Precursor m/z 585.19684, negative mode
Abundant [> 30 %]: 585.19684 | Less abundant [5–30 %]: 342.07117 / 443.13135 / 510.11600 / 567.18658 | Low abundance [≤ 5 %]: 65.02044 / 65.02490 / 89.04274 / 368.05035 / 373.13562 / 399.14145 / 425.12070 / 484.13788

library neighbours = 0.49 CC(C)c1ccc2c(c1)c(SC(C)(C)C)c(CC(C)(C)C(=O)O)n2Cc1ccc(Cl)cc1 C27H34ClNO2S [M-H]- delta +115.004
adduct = [M-H]-
formula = C34H35ClN2O3S
name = Quiflapon
smiles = CC(C)(C)Sc1c(CC(C)(C)C(=O)O)n(Cc2ccc(Cl)cc2)c2ccc(OCc3ccc4ccccc4n3)cc12
instrument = Orbitrap ID-X
collision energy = NCE 20%
